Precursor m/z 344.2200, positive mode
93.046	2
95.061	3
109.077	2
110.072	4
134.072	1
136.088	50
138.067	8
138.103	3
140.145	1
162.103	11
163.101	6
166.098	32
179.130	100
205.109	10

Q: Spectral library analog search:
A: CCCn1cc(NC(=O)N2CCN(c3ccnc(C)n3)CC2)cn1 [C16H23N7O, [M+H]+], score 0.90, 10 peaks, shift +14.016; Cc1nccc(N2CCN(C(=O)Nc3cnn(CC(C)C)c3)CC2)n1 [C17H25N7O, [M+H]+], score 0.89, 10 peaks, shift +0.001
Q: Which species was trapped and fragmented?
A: [M+H]+
Q: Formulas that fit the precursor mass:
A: C17H25N7O (+1.9 ppm), C22H27F2N (+4.6 ppm), C10H30N7O4P (+8.8 ppm); 24 CHNOPSFCl formulas within 10 ppm
Q: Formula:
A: C17H25N7O
Q: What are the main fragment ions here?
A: 205.109 C10H13N4O+; 179.130 C9H15N4+; 166.098 C8H12N3O+; 162.103 C9H12N3+; 138.067 C6H8N3O+; 136.088 C7H10N3+; 110.072 C5H8N3+; 95.061 C5H7N2+
Q: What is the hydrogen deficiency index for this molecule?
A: 9
Q: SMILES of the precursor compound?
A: CCn1nc(C)c(NC(=O)N2CCN(c3ccnc(C)n3)CC2)c1C
Q: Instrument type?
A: Bruker timsTOF Pro 2
Q: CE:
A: 40 eV
Q: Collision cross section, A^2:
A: 187.2
